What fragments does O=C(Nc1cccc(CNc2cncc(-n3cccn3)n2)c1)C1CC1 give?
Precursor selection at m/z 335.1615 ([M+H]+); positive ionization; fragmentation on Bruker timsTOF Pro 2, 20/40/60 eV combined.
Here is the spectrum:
- ABUNDANT (above 30% of base peak): 106.0656 [C7H8N+]; 174.0912 [C11H12NO+]; 267.1357 [C14H15N6+]; 335.1622 [C18H19N6O+]
- LESS ABUNDANT (5-30%): 131.0758; 132.0448 [C8H6NO+]; 132.0812 [C9H10N+]; 146.0609 [C9H8NO+]; 146.0970 [C10H12N+]
